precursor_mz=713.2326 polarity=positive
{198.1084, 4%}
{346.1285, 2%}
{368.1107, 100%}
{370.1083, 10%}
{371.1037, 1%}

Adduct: [2M+Na]+
Formula: C16H21F2NO3S
Fragments: 198.1084 C11H14F2N+
Smiles: CC(CS(C)(=O)=O)C(=O)N1CCC(c2ccc(F)c(F)c2)CC1
Instrument: Bruker timsTOF Pro 2
Collision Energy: 60 eV
Ccs: 253.8
